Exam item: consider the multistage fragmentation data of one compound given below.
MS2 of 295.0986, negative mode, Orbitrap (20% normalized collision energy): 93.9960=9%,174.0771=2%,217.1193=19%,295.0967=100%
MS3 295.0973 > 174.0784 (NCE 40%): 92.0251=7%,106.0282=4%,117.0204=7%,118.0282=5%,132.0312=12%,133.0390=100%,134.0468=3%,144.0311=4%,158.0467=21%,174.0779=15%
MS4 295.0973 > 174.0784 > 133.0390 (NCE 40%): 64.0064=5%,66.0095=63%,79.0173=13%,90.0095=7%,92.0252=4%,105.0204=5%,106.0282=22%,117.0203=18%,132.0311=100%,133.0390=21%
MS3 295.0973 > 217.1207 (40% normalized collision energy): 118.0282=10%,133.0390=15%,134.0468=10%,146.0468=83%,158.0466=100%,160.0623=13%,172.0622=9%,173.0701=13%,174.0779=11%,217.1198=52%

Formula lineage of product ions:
C11H15N6O2S- -(C3H7NO2S)-> C8H8N5- -(C3H5)-> C5H3N5-
C11H15N6O2S- -(CH2O2S)-> C10H13N6-
{"adduct": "[M-H]-", "formula": "C11H16N6O2S", "smiles": "CC1CN(c2ncnc3nc[nH]c23)CCN1S(C)(=O)=O", "name": "6-[(3S)-4-methanesulfonyl-3-methylpiperazin-1-yl]-7H-purine"}
